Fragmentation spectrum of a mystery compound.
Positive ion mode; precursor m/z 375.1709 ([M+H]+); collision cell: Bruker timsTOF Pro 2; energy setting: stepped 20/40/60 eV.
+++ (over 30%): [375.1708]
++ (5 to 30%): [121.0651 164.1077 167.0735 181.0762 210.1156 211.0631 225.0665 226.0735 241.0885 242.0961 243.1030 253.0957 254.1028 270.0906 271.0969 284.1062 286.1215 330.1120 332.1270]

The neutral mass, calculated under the [M+H]+ assumption, is 375.1709 - 1.0073 = 374.1636 Da.
Considering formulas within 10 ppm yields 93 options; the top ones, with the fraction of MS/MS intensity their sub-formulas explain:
C16H22N8OS -0.3 ppm, 96%
C23H22N2O3 +1.6 ppm, 100%
C17H23N6O2P +4.3 ppm, 96%
The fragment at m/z 271.0969 argues against C16H22N8OS, since only C23H22N2O3 gives a fit, namely C19H13NO+.
Fragments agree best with C23H22N2O3, which has 14 rings plus double bonds and a +1.6 ppm error.
Breaking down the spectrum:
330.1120 C21H16NO3+, loss of dimethylamine or ethylamine (C2H7N)
254.1028 C15H14N2O2+, loss of C8H9O
253.0957 C15H13N2O2+, loss of C8H10O
242.0961 C18H12N+, loss of C5H11NO3
225.0665 C13H9N2O2+, loss of C10H14O
Annotation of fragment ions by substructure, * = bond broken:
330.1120 *CC(=Cc1cccc(OC)c1)c1nc2ccccc2c(C(=O)O)c1C*
254.1028 *C=C1CN(C*)Cc2c1nc1ccccc1c2C(=O)O
253.0957 *C=C1CN(C*)Cc2c1nc1ccccc1c2C(=O)O
225.0665 *c1nc2ccccc2c(C(=O)O)c1CN(*)CC
Spectrum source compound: c1cccc2c(C(=O)O)c3c(nc12)C(=Cc1cccc(OC)c1)CN(CC)C3, C23H22N2O3.
Isomeric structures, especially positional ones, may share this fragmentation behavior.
